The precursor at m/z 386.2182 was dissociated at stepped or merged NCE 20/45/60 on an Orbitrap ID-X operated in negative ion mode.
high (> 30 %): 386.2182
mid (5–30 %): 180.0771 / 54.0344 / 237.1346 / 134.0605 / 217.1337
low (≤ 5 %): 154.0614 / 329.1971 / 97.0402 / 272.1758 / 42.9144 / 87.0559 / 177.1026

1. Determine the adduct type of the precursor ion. [M-H]-
2. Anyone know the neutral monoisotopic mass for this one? 387.2270
3. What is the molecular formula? C20H29N5O3
4. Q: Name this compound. urapidil
5. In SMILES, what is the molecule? O=c1n(C)c(NCCCN2CCN(c3ccccc3OC)CC2)cc(=O)n1C
